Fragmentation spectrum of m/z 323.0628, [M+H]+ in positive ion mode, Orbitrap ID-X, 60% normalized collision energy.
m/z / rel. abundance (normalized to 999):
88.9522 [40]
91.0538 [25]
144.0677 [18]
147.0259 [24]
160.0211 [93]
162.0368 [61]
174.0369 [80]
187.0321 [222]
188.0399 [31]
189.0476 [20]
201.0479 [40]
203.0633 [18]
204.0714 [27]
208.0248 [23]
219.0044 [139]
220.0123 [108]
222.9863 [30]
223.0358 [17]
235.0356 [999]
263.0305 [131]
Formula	C13H14N4O2S2
Smiles	NC(=O)NC(=O)CSc1ncnc2sc3c(c12)CCCC3
